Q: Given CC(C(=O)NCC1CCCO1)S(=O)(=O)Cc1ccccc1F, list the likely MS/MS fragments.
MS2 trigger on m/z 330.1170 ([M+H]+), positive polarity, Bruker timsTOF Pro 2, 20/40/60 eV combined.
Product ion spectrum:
83.0297[69]
84.0575[80] [C5H8O+]
85.0655[91] [C5H9O+]
102.0919[21] [C5H12NO+]
109.0455[999] [C7H6F+]
140.1078[81] [C8H14NO+]
156.1026[24] [C8H14NO2+]
157.1109[81] [C8H15NO2+]
210.1299[23]
246.0606[33] [C10H13FNO3S+]
266.1562[33]
312.1076[22] [C15H19FNO3S+]
330.1182[290] [C15H21FNO4S+]
Collision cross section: 169.1
